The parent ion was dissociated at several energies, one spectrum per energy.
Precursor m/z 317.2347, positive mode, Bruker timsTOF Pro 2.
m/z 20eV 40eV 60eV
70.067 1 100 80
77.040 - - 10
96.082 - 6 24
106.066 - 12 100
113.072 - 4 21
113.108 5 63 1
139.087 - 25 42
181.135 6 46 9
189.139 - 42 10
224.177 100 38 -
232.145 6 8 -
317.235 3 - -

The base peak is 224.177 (C12H22N3O+) when the collision energy is low and 106.066 (C7H8N+) when it is high.
Q: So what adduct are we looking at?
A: [M+H]+
Q: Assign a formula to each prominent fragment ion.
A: 224.177 C12H22N3O+, 189.139 C12H17N2+, 181.135 C10H17N2O+, 139.087 C7H11N2O+, 113.108 C6H13N2+, 113.072 C5H9N2O+, 106.066 C7H8N+, 96.082 C6H10N+
Q: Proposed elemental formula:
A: C18H28N4O
Q: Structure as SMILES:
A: O=C(NCC1CCC1)NC1CCN(CCc2ccncc2)CC1
Q: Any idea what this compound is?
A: 3-(cyclobutylmethyl)-1-{1-[2-(pyridin-4-yl)ethyl]piperidin-4-yl}urea
